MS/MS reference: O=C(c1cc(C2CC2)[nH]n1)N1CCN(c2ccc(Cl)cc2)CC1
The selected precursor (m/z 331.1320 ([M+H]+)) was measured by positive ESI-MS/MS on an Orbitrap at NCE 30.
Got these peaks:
135.055   406 = C7H7N2O+
153.066   999
178.097   431 = C9H12N3O+
195.068   53 = C10H12ClN2+
197.084   254 = C10H14ClN2+
204.113   81 = C11H14N3O+
288.090   291 = C15H15ClN3O+
331.131   312 = C17H20ClN4O+
